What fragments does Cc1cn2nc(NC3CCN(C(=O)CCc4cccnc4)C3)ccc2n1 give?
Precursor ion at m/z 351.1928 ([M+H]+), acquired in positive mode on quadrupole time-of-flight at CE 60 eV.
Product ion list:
78.035 / 8
79.056 / 8
92.050 / 25
106.066 / 100
120.057 / 9
121.065 / 8
121.076 / 12
132.057 / 11
134.061 / 31
134.072 / 33
148.075 / 18
149.083 / 88
161.081 / 7
173.082 / 17
175.099 / 34
187.098 / 11
